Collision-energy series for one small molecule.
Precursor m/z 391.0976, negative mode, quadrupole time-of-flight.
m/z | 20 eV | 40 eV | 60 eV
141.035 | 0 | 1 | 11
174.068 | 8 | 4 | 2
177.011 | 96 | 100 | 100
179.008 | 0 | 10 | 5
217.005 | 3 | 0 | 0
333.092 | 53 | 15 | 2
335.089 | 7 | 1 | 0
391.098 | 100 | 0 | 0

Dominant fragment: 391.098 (C21H16ClN4O2-) at low energy, 177.011 (C10H6ClO-) at high energy.
- What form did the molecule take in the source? [M-H]-
- Identify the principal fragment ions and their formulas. 333.092 C19H14ClN4-, 177.011 C10H6ClO-, 141.035 C10H5O-
- From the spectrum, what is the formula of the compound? C21H17ClN4O2
- In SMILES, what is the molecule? Cn1cnnc1-c1cccc(NC(=O)COc2ccc(Cl)c3ccccc23)c1
- Known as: 2-[(4-chloronaphthalen-1-yl)oxy]-N-[3-(4-methyl-4H-1,2,4-triazol-3-yl)phenyl]acetamide
